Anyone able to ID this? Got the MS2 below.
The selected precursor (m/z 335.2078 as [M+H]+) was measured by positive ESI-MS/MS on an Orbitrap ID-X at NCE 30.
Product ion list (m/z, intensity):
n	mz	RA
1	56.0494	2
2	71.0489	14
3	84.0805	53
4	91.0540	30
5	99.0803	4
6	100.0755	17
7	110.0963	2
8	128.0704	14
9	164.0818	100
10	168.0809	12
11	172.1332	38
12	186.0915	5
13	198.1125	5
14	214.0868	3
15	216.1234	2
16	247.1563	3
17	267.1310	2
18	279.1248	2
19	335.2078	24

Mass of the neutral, [M+H]+ basis: 335.2078 - 1.0073 = 334.2005 Da
At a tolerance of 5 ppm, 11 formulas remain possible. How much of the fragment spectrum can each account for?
C17H26N4O3 +0.1 ppm, 94%
C11H27N8O2P +3.2 ppm, 66%
C14H27FN4O4 -3.3 ppm, 50%
C10H23FN10O2 +4.7 ppm, 64%
C15H31N2O4P -4.8 ppm, 50%
Consensus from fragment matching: C17H26N4O3 (+0.1 ppm error, RDBE 7).
How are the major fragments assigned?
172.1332 C9H18NO2+, loss of C8H9N3O
164.0818 C8H10N3O+, loss of C9H17NO2
100.0755 C5H10NO+, loss of C12H17N3O2
91.0540 C7H7+, loss of C10H20N4O3
84.0805 C5H10N+, loss of C12H17N3O3; tetrahydropyridinium (piperidine type)
These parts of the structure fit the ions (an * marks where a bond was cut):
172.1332 *N1CCC(OC2CCOC2)CC1
164.0818 *C(=O)Nc1cc2n(n1)CCCC2
100.0755 *OC1CCN(*)CC1
84.0805 *C1CCN(*)CC1
Conclusion: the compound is O=C(Nc1cc2n(n1)CCCC2)N1CCC(OC2CCOC2)CC1, formula C17H26N4O3.
